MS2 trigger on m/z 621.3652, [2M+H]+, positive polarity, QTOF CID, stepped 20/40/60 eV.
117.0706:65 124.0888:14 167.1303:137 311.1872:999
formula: C18H22N4O
fragments: 311.1872 C18H23N4O+; 167.1303 C8H15N4+; 117.0706 C9H9+
groups: amide; benzene ring
smiles: c1(C(C)C)nnc2n1CCN(C(=O)C1CCc3ccccc31)C2
